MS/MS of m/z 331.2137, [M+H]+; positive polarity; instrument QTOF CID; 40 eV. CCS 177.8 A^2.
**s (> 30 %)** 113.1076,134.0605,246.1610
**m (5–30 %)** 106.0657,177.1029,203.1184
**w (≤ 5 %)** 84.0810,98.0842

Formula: C18H26N4O2
Smiles: Cc1ccc(CC(=O)N2CCN(C(C)C(=O)NC3CC3)CC2)cn1
Name: N-cyclopropyl-2-{4-[2-(6-methylpyridin-3-yl)acetyl]piperazin-1-yl}propanamide
